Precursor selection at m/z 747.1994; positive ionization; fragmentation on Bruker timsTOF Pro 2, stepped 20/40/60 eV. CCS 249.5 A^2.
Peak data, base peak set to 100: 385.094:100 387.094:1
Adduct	[2M+Na]+
Formula	C16H18N4O4S
